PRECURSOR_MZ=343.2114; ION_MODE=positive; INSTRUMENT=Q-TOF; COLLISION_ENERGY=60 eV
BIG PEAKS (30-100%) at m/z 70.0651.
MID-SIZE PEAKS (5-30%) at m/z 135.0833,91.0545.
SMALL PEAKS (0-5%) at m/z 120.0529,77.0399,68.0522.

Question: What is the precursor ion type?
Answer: [M+H]+
Question: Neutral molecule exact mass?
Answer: 342.2056
Question: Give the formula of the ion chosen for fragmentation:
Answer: C19H27N4O2+
Question: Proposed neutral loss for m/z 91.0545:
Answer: C12H20N4O2
Question: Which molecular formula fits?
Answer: C19H26N4O2
Question: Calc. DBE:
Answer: 9
Question: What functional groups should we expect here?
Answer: methoxy, urea, benzene ring, pyrrolidine, pyrazole
Question: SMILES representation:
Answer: COc1ccc(CNC(=O)N2CCCC2c2c(C)n[nH]c2C)cc1C
Question: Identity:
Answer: 2-(3,5-dimethyl-1H-pyrazol-4-yl)-N-[(4-methoxy-3-methylphenyl)methyl]pyrrolidine-1-carboxamide
